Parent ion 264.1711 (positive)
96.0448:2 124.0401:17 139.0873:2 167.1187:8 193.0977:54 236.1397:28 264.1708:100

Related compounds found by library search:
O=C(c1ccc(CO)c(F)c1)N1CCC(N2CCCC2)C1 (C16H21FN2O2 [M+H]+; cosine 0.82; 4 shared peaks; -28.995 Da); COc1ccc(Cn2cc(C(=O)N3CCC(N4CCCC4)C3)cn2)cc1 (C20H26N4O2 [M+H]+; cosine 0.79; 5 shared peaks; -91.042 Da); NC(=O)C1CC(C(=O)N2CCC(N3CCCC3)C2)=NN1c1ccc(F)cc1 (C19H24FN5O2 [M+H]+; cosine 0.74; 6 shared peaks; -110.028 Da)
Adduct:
[M+H]+
So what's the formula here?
C14H21N3O2
Assign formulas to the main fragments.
236.1397 C12H18N3O2+, 193.0977 C10H13N2O2+, 167.1187 C9H15N2O+, 124.0401 C6H6NO2+
Which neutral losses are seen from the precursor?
C2H4 (ethylene) to 236.1397, C4H9N (pyrrolidine) to 193.0977
Substructure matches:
amide, tertiary amine, pyrrolidine
Compound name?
1'-(2,4-dimethyl-1,3-oxazole-5-carbonyl)-1,3'-bipyrrolidine
Molecular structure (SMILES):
Cc1nc(C)c(C(=O)N2CCC(N3CCCC3)C2)o1
MS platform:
Bruker timsTOF Pro 2
Which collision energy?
20 eV
Collision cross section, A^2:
161.2
